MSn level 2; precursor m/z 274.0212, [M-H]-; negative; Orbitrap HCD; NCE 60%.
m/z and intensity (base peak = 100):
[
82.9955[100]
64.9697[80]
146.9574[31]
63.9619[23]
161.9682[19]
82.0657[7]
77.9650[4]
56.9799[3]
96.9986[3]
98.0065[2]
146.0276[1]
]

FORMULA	C10H13NO4S2
SMILES	O=C(O)C1CCN(S(=O)(=O)c2ccsc2)CC1
